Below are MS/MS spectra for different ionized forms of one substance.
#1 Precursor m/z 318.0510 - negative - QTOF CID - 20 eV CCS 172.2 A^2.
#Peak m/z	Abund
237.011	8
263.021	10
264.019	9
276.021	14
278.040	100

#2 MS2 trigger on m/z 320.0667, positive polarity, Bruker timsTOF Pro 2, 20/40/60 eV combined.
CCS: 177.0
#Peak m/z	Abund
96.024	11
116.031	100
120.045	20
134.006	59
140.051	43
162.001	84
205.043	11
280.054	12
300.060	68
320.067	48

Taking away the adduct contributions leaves 319.0583 from 318.0510 as [M-H]-, 319.0594 from 320.0667 as [M+H]+.
Question: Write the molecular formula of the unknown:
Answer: C15H11F2N3OS
Question: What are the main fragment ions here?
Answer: from the [M+H]+ precursor, 300.060 C15H11FN3OS+; 280.054 C15H10N3OS+; 162.001 C8H4NOS+; 134.006 C7H4NS+; 116.031 C5H4F2N+
Question: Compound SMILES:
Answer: c1(C(=O)NC(C)c2c(F)cncc2F)ccc2ncsc2c1
